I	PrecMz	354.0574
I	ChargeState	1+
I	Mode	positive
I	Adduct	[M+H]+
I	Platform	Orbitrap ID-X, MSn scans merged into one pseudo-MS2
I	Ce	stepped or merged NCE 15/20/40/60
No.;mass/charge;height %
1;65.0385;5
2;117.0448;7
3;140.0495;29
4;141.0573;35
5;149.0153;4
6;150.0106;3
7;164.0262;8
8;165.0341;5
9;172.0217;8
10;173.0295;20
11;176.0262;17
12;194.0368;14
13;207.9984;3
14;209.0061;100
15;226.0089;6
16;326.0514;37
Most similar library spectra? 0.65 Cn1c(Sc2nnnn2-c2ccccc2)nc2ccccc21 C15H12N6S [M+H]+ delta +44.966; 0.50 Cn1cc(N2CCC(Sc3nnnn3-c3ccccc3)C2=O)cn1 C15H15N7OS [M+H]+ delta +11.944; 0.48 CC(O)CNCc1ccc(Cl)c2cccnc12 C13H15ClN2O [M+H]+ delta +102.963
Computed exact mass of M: 353.0502
Composition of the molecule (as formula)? C17H12ClN5S
Best-matching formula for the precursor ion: C17H13ClN5S+
Annotated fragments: 209.0061 C10H8ClNS+, 176.0262 C10H7ClN+, 173.0295 C10H7NS+, 172.0217 C10H6NS+, 164.0262 C9H7ClN+, 141.0573 C10H7N+, 140.0495 C10H6N+
What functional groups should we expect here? benzene ring, pyridine, aryl chloride
Write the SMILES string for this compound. c1ccc(-n2nnnc2Sc2cc(C)c3cc(Cl)ccc3n2)cc1
